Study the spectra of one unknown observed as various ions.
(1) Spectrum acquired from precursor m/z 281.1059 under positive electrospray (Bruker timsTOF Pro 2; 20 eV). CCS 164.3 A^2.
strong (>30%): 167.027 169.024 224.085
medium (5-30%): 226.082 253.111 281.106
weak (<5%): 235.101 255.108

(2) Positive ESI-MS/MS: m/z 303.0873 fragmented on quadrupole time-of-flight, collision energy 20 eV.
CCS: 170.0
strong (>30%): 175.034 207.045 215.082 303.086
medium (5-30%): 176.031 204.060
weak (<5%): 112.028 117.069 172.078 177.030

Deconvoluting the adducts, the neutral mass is 280.0986 from 281.1059 as [M+H]+, 280.0981 from 303.0873 as [M+Na]+.
Q: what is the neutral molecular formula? C14H17ClN2O2
Peak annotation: from the [M+Na]+ precursor, 215.082 C12H11N2O2+
Top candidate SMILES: Cc1cc(Cl)c(C(=O)N2CC(=O)NC(C)C2)cc1C
